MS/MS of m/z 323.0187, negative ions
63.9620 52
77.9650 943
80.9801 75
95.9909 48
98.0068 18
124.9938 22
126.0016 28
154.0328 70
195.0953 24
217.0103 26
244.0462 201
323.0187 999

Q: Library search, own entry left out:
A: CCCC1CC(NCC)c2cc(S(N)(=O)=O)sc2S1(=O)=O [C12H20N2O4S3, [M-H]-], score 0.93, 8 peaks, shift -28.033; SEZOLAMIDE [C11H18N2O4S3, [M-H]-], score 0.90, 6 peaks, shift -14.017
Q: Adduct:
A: [M-H]-
Q: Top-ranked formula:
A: C10H16N2O4S3
Q: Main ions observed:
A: 244.0462 C10H14NO2S2-; 80.9801 C4HS-; 77.9650 NO2S-; 63.9620 O2S-
Q: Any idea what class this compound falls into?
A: 2,3,5-trisubstituted thiophenes
Q: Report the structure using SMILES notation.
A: CCNC1CC(C)S(=O)(=O)c2sc(S(N)(=O)=O)cc21
Q: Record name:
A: dorzolamide
Q: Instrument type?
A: Orbitrap ID-X, MSn scans merged into one pseudo-MS2
Q: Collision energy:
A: stepped or merged NCE 20/40/45/60
